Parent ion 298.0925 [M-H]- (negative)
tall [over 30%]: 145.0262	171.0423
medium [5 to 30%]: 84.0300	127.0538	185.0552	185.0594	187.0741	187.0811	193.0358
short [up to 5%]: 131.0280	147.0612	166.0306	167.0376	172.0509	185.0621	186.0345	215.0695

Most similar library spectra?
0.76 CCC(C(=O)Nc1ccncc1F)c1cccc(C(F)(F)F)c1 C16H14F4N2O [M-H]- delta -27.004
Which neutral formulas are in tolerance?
C12H12F3N5O (+1.3 ppm), C13H17NO7 (-2.4 ppm), C14H13N5O3 (-6.9 ppm), C9H21N3O4S2 (+8.1 ppm), C9H16F3N5OS (-10.0 ppm); 33 CHNOPSFCl formulas within 10 ppm
Formula:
C12H12F3N5O
Neutral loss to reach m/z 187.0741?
C2HN5O
Output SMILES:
c1c(C(CC)C(=O)Nc2nnn[nH]2)cccc1C(F)(F)F
Name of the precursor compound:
N-(1H-1,2,3,4-tetrazol-5-yl)-2-[3-(trifluoromethyl)phenyl]butanamide
Instrument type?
Bruker timsTOF Pro 2
Energy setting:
60 eV
Collision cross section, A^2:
165.4
